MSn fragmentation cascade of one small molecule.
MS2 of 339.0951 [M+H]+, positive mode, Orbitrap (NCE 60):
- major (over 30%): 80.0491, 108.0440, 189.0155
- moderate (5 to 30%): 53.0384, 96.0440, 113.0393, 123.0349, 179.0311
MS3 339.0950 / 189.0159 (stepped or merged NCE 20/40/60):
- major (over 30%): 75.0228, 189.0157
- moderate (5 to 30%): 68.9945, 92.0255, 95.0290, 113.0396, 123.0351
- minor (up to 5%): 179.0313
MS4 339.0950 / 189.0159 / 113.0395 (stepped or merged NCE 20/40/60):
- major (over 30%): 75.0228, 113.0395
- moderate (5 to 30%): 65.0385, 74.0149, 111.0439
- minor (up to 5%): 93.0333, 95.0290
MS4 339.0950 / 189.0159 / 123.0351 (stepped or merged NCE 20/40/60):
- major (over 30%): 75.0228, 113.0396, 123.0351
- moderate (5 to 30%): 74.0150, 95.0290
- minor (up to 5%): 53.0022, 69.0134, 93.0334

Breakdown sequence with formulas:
C16H14F3N2O3+, minus C8H10N2O gives C8H4F3O2+
{"formula": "C16H13F3N2O3", "smiles": "O=C(c1ccc(OC(F)(F)F)cc1)N1CCOc2ncccc2C1"}
